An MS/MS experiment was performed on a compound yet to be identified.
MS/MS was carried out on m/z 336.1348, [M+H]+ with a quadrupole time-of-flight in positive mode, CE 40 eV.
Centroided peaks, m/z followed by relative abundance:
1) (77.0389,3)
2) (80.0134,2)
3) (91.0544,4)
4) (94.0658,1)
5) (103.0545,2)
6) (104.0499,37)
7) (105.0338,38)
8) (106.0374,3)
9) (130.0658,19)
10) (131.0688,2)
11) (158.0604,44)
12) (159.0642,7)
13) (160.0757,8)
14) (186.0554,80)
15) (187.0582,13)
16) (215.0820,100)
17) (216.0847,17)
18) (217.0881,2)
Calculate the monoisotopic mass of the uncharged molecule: 335.1270. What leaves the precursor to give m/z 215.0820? C7H7NO. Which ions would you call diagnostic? 77.0389 = phenyl. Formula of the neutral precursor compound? C19H17N3O3. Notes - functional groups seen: amide; benzene ring. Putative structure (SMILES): Cc1nc(-c2ccccc2)oc1C(=O)NCC(=O)Nc1ccccc1.
